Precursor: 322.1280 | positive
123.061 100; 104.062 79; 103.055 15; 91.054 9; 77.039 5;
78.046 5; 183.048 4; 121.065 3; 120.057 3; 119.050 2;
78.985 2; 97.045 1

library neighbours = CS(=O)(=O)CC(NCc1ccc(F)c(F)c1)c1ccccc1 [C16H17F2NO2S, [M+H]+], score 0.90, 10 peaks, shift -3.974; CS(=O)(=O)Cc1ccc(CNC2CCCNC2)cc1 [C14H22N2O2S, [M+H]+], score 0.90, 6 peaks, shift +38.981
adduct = [M+H]+
neutral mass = 321.1199
formula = C17H20FNO2S
diagnostic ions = 91.054 = benzyl/tropylium, 77.039 = phenyl
smiles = c1cc(C)c(F)cc1CNC(CS(C)(=O)=O)c1ccccc1
instrument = Bruker timsTOF Pro 2
collision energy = 40 eV
ccs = 175.0
